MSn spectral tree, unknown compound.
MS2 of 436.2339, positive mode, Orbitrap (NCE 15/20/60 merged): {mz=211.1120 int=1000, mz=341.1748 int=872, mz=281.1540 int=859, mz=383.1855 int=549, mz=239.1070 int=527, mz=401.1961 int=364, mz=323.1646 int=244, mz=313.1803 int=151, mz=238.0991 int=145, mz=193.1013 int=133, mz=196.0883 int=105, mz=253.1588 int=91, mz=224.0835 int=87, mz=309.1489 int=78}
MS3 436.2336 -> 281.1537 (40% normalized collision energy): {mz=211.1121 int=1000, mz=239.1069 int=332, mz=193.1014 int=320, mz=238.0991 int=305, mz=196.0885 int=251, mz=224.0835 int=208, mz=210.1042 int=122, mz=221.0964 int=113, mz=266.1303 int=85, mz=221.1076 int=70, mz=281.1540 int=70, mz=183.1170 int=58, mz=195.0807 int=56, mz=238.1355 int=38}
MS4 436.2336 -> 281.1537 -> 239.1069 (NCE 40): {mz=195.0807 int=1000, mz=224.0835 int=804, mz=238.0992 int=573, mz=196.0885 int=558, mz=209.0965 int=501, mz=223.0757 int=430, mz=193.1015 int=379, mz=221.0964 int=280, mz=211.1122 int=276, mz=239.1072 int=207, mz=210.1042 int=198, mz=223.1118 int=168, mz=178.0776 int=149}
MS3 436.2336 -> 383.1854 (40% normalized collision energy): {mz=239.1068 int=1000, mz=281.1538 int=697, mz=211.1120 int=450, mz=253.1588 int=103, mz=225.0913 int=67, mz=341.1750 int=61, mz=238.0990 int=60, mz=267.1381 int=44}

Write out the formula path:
C23H34NO7+ -(C4H13NO5)-> C19H21O2+ -(C3H6)-> C16H15O2+
C23H34NO7+ -(H7NO2)-> C23H27O5+
Question: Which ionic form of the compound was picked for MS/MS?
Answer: [M+NH4]+
Question: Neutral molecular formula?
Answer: C23H30O7
Question: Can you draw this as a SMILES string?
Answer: C1(C)(C(=O)OC)CCC(=O)C2(C)c3c(O)cc(C(C)C)cc3C(O)C(OC(C)=O)C12
